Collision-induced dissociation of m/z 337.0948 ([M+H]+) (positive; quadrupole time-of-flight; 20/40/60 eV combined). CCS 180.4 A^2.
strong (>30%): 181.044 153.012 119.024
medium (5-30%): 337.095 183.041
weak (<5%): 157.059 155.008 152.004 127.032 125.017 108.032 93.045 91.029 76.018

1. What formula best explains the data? C12H15F3N4O2S
2. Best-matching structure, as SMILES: CCSc1ccc(NC(=O)NCC(=O)NCC(F)(F)F)cn1
3. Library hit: 2-({[6-(ethylsulfanyl)pyridin-3-yl]carbamoyl}amino)-N-(2,2,2-trifluoroethyl)acetamide
